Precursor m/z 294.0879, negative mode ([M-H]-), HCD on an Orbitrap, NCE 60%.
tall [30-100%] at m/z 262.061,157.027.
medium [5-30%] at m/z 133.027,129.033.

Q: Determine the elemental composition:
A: C16H13N3O3
Q: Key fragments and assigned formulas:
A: 262.061 C15H8N3O2-; 157.027 C8H3N3O-; 129.033 C7H3N3-
Q: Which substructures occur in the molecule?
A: ketone, methoxy, carbamate, benzene ring, imidazole
Q: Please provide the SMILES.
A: COC(=O)Nc1nc2ccc(C(=O)c3ccccc3)cc2[nH]1
Q: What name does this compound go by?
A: mebendazole
